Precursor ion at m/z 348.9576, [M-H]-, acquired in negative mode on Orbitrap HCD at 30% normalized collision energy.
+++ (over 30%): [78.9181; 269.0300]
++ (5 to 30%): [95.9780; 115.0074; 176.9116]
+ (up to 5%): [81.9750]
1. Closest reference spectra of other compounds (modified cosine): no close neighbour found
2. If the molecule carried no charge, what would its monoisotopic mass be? 349.9649
3. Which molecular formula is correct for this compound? C10H9BrF2N4OS
4. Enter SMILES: Cc1cc(C(F)F)nn1CC(=O)Nc1ncc(Br)s1
